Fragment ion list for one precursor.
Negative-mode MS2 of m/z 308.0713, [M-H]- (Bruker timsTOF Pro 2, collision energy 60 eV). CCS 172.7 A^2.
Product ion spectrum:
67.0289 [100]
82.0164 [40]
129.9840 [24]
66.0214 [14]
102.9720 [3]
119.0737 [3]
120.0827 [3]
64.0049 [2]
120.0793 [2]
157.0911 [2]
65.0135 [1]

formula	C13H15N3O4S
smiles	COC(=O)c1cc(NS(=O)(=O)c2cn[nH]c2)cc(C)c1C
